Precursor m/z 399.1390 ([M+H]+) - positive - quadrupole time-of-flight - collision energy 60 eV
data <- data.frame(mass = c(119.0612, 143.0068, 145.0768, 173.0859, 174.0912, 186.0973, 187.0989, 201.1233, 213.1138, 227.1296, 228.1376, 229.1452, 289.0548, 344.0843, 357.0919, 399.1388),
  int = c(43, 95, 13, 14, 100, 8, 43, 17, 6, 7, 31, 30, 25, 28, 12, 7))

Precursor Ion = C21H21ClFN4O+
Formula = C21H20ClFN4O
Rdbe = 13
Smiles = O=C(Cc1c(F)cccc1Cl)Nc1cccc(-c2nnc3n2CCCCC3)c1
